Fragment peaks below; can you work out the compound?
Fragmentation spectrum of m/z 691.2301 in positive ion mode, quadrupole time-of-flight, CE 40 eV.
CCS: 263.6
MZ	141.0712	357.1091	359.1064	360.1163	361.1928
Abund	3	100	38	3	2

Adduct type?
[2M+Na]+
What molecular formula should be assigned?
C16H19ClN4O2
Report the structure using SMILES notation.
CC(=O)N1CCC(C)(C(=O)Nc2nc3cccc(Cl)c3n2C)C1
